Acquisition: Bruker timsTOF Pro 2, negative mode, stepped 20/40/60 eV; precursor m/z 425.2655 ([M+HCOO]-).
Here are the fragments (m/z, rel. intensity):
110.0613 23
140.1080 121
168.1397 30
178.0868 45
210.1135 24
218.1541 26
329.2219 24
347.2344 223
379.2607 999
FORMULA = C21H36N2O4
FRAGMENTS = 379.2607 C21H35N2O4-; 347.2344 C20H31N2O3-; 178.0868 C10H12NO2-; 140.1080 C8H14NO-
SMILES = CCC1(C(=O)N2CCC(O)(CNC(=O)C3(CCOC)CC3)CC2)CCCC1
